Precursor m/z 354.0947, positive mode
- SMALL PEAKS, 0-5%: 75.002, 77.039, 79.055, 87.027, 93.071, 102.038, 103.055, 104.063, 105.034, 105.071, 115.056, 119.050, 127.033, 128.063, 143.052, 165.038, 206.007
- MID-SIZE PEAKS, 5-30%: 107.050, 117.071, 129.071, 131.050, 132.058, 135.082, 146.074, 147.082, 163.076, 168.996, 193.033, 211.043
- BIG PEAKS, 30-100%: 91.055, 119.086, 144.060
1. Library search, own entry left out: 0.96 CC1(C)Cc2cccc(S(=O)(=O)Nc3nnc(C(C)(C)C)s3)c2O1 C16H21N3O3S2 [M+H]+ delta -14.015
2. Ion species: [M+H]+
3. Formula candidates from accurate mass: C10H22F2NO6PS (+0.2 ppm), C15H16F5NOS (+0.4 ppm), C15H19N3O3S2 (+1.8 ppm), C12H23ClF3NOS2 (+3.6 ppm), C10H14ClF6N5 (+9.2 ppm); 103 CHNOPSFCl formulas within 10 ppm
4. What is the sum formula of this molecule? C15H19N3O3S2
5. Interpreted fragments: 193.033 C10H9O2S+, 147.082 C10H11O+, 144.060 C5H10N3S+, 119.086 C9H11+, 91.055 C7H7+
6. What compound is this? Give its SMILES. CC(C)c1nnc(NS(=O)(=O)c2cccc3c2OC(C)(C)C3)s1
7. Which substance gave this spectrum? 2,2-dimethyl-N-[5-(propan-2-yl)-1,3,4-thiadiazol-2-yl]-2,3-dihydro-1-benzofuran-7-sulfonamide
8. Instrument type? Bruker timsTOF Pro 2
9. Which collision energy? 40 eV
10. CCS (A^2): 177.9
